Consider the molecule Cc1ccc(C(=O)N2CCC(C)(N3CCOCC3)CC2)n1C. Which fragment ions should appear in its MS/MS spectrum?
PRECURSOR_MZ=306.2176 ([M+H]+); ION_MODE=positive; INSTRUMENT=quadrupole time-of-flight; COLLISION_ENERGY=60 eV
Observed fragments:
122.061 ... 999 [C7H8NO+]
108.081 ... 24 [C7H10N+]
94.066 ... 179 [C6H8N+]
93.057 ... 21 [C6H7N+]
82.065 ... 67 [C5H8N+]
79.054 ... 23 [C6H7+]
77.039 ... 49 [C6H5+]
67.054 ... 64 [C5H7+]
CCS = 168.8
